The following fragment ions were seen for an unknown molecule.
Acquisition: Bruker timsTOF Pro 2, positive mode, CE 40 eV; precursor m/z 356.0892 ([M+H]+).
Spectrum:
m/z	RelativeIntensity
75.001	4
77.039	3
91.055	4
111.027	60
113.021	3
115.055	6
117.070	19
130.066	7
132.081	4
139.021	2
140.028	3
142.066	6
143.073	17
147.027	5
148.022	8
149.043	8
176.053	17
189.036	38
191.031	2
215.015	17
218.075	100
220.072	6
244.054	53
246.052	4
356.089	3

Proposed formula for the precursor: C18H18N3OS2+
Assign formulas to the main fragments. 244.054 C12H10N3OS+; 218.075 C11H12N3S+; 215.015 C10H5N3OS+; 117.070 C9H9+; 115.055 C9H7+; 111.027 C6H7S+; 91.055 C7H7+; 77.039 C6H5+
The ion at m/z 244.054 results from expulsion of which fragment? C6H8S
Diagnostic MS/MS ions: 77.039 = phenyl
What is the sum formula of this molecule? C18H17N3OS2
Which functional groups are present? amide, benzene ring, thiophene
Propose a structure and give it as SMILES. CC(C(=O)Nc1nnc(C2(c3ccccc3)CC2)s1)c1cccs1
Exam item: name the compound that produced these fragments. N-[5-(1-phenylcyclopropyl)-1,3,4-thiadiazol-2-yl]-2-(thiophen-2-yl)propanamide
